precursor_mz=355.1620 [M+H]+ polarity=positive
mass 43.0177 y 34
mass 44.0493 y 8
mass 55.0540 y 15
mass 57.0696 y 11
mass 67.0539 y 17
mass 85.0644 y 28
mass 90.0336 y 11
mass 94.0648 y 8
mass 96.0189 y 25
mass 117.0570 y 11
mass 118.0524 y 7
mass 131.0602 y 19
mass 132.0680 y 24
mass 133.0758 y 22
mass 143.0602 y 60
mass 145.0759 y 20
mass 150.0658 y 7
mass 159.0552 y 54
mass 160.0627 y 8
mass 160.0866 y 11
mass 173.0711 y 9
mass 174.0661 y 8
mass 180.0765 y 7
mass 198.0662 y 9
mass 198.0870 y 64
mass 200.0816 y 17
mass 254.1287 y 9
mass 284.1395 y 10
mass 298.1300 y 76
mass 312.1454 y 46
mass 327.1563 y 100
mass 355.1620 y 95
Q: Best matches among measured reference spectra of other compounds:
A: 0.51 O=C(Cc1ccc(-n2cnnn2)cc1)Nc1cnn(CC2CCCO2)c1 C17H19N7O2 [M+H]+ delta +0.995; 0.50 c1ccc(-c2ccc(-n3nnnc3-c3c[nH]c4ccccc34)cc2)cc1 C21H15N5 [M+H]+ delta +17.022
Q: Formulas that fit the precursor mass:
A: C16H18N8O2 (-1.5 ppm), C13H27N2O7P (-2.4 ppm), C10H24Cl2N10 (-4.3 ppm); 35 CHNOPSFCl formulas within 5 ppm
Q: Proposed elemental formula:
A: C16H18N8O2
Q: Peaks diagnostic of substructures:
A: 57.0696 = butyl cation
Q: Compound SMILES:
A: n1(C)nnnc1-c1cccc(NC(=O)c2cn(CC3(C)COC3)nn2)c1
Q: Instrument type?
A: Orbitrap ID-X
Q: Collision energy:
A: merged NCE 20/30/60
